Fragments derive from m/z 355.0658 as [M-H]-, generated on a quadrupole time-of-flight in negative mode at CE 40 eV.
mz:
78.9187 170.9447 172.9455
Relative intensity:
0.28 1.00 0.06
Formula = C15H21BrN2O3
Precursor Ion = C15H20BrN2O3-
Fragments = 170.9447 C6H4BrO-; 78.9187 Br-
Smiles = N(CC(O)COc1ccccc1Br)C(=O)C1(C)CCNC1
Name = N-[3-(2-bromophenoxy)-2-hydroxypropyl]-3-methylpyrrolidine-3-carboxamide
